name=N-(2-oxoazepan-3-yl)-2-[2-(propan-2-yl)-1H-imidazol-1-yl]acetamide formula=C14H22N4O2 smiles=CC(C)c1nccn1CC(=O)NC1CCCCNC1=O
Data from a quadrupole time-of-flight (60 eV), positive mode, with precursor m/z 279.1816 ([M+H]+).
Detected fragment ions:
intense (over 30%): 84.081	95.061	96.069	107.061	109.077	111.092 | moderate (5 to 30%): 69.045	81.045	82.065	108.069	123.092	168.113
CCS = 170.1
